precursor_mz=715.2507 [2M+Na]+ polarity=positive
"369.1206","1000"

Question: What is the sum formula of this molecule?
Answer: C16H18F4N2O2
Question: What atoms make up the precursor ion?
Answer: C32H36F8N4NaO4+
Question: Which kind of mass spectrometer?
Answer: Bruker timsTOF Pro 2
Question: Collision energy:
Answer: stepped 20/40/60 eV
Question: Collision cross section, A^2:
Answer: 248.1
